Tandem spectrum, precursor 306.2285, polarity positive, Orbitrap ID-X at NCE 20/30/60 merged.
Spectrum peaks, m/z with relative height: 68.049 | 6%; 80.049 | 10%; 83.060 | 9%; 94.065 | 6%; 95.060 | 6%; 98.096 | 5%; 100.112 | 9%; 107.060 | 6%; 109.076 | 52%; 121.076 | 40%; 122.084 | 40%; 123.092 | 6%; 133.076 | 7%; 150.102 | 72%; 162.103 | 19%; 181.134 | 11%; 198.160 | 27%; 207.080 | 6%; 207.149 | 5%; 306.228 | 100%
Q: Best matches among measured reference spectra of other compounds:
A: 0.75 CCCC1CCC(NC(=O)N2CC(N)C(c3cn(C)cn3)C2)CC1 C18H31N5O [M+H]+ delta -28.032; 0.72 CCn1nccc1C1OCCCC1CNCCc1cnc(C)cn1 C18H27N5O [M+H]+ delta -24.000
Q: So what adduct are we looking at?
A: [M+H]+
Q: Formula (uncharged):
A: C16H27N5O
Q: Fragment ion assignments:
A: 198.160 C10H20N3O+; 181.134 C10H17N2O+; 162.103 C9H12N3+; 150.102 C8H12N3+; 122.084 C7H10N2+; 121.076 C7H9N2+; 109.076 C6H9N2+; 80.049 C5H6N+
Q: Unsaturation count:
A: 6
Q: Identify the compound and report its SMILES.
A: Cn1cncc1C1CN(CC(=O)N2CCCCCC2)CC1N
